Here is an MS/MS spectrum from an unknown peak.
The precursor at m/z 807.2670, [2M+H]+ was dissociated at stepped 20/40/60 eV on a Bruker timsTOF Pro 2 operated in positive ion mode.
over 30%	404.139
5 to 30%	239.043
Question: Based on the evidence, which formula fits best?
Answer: C21H17F4N3O
Question: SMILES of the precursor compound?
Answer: O=C(c1ccc(-n2ccc(C(F)(F)F)n2)cc1)N1CCC(c2cccc(F)c2)C1
